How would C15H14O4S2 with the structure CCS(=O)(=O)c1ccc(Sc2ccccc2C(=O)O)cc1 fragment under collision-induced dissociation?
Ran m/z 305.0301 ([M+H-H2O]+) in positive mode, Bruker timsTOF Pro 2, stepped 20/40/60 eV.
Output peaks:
> 139.0552 2
> 152.0625 7
> 183.0261 5 "C12H7S+"
> 184.0346 67 "C12H8S+"
> 212.0298 53 "C13H8OS+"
> 213.0373 100 "C13H9OS+"
> 241.0691 3
> 258.9880 3 "C13H7O2S2+"
> 305.0308 6 "C15H13O3S2+"
Ion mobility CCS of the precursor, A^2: 158.7
